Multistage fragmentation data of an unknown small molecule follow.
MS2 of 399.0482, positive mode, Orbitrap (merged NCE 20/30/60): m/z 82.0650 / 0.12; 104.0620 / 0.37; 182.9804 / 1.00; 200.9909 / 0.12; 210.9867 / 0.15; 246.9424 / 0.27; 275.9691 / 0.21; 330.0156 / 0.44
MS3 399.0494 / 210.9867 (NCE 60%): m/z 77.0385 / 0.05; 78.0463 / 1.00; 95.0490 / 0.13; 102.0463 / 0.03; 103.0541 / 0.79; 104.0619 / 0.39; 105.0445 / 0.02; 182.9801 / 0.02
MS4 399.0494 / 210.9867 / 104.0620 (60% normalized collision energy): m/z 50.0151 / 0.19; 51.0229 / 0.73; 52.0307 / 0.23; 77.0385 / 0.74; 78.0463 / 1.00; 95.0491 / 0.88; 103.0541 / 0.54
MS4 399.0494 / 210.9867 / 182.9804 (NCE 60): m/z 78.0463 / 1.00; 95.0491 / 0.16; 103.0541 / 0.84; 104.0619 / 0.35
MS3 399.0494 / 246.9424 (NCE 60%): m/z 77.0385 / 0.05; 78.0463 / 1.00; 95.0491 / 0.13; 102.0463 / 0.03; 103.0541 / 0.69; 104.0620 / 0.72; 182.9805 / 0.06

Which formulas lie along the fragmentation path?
C15H20BrN4O2S+, minus C7H12N4 gives C8H8BrO2S+
{"adduct": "[M+H]+", "formula": "C15H19BrN4O2S", "smiles": "C1(n2cncn2)CCCN(S(=O)(=O)c2c(C)cc(Br)cc2C)C1"}
